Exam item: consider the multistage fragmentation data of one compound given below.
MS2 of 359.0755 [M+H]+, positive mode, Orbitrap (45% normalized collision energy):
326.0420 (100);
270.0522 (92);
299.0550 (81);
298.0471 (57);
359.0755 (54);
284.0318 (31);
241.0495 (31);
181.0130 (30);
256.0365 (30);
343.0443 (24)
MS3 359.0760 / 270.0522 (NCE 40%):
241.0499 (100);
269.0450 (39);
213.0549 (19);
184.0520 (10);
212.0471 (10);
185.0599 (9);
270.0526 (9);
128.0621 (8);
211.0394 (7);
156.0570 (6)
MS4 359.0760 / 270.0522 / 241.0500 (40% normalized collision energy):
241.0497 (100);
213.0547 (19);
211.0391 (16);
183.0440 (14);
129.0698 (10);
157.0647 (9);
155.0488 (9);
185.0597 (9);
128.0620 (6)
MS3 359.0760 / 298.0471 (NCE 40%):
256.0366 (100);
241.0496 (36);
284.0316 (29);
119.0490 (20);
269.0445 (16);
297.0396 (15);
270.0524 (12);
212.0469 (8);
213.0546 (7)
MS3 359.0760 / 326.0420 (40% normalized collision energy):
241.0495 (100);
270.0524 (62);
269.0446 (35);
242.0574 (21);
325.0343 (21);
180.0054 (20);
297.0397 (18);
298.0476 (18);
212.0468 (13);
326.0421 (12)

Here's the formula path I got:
C18H15O8+, minus C3H5O3 gives C15H10O5+, minus CHO gives C14H9O4+
C18H15O8+, minus C2H5O2 gives C16H10O6+
C18H15O8+, minus CH5O gives C17H10O7+
Q: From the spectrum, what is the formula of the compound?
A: C18H14O8
Q: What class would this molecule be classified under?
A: Isoflavonoids
Q: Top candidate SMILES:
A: COc1cc(-c2coc3cc4c(c(O)c3c2=O)OCO4)cc(O)c1OC
Q: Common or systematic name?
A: Dichotomitin
